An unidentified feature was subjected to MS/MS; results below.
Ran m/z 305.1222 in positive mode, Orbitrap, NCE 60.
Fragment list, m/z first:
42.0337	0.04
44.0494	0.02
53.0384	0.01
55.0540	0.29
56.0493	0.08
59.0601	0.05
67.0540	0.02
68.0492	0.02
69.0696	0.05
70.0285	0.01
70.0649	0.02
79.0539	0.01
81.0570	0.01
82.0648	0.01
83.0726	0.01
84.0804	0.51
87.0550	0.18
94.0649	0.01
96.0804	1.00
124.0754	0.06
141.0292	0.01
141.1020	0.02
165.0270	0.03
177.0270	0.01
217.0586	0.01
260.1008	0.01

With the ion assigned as [M+H]+, the free molecule has mass 305.1222 - 1.0073 = 304.1149.
formula_candidates=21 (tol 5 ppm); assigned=C12H15F3N4O2; error=+0.7 ppm; rdbe=6
Taking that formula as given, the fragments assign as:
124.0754 C7H10NO+, loss of C5H6F3N3O
96.0804 C6H10N+, loss of C6H6F3N3O2
87.0550 C3H7N2O+, loss of C9H9F3N2O
84.0804 C5H10N+, loss of C7H6F3N3O2; tetrahydropyridinium (piperidine type)
69.0696 C5H9+, loss of C7H7F3N4O2
59.0601 C2H7N2+, loss of C10H9F3N2O2
56.0493 C3H6N+, loss of C9H10F3N3O2
55.0540 C4H7+, loss of C8H9F3N4O2
42.0337 C2H4N+, loss of C10H12F3N3O2
These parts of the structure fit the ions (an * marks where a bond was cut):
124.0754 *C(=O)CN1CCC(*)CC1
96.0804 *CN1CCC(*)CC1
84.0804 *C1CCN(*)CC1
Result: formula C12H15F3N4O2, SMILES NC(=O)CN1CCC(Oc2nccc(C(F)(F)F)n2)CC1
